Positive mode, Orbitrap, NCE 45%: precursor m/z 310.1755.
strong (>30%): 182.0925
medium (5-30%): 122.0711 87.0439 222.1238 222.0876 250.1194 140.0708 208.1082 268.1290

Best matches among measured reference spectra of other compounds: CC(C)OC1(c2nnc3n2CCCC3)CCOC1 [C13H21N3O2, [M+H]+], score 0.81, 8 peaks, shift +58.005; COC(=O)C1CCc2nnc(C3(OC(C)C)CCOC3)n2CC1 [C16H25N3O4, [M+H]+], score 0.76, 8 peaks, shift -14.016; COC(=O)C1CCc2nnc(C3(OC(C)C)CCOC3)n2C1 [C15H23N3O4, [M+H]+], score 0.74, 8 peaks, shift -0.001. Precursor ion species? [M+H]+. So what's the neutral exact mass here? 309.1689. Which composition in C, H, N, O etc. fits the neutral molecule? C15H23N3O4. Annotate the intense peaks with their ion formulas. 182.0925 C8H12N3O2+; 122.0711 C6H8N3+; 87.0439 C4H7O2+. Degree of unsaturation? 6. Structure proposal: COC(=O)C1CCn2c(nnc2C2(OC(C)C)CCOC2)C1.
